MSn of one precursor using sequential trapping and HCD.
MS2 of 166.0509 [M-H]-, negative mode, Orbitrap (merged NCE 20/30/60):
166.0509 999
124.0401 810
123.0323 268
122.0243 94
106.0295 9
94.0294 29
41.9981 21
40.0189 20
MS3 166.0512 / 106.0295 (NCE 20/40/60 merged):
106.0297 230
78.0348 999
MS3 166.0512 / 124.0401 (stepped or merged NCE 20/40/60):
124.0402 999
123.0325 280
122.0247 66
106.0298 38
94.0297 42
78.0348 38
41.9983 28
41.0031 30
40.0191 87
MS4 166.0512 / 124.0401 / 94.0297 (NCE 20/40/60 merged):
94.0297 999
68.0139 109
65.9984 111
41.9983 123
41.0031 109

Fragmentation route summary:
C8H8NO3-, minus C2H4O2 gives C6H4NO-
C8H8NO3-, minus C2H2O gives C6H6NO2-, minus CH2O gives C5H4NO-
Anyone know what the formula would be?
C8H9NO3
Any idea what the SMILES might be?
O=C(C)Nc1ccc(O)c(O)c1
So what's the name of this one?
3-Hydroxyacetaminophen
